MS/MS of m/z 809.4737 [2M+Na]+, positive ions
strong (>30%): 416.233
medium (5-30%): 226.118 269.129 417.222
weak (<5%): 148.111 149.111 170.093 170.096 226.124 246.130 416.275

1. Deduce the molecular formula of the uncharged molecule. C24H31N3O2
2. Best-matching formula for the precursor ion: C48H62N6NaO4+
3. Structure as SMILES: CCCNc1ccc(CNC(=O)N2CCCC3OC(c4ccccc4)CC32)cc1
4. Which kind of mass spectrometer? Bruker timsTOF Pro 2
5. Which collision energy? 60 eV
6. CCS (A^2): 281.4
